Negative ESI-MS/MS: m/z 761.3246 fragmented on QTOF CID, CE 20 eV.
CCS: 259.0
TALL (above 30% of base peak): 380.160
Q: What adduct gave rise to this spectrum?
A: [2M-H]-
Q: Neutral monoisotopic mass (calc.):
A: 381.1664
Q: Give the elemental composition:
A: C19H22F3N3O2
